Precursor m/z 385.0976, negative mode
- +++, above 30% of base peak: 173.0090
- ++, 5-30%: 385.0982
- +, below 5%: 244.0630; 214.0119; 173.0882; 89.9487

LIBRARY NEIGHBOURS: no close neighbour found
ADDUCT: [M-H]-
FORMULA: C16H20F2N4OS2
SMILES: CCCNc1nnc(SCC(=O)N(C)C(C)c2ccc(F)c(F)c2)s1
INSTRUMENT: Bruker timsTOF Pro 2
COLLISION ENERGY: 20 eV
CCS: 186.1
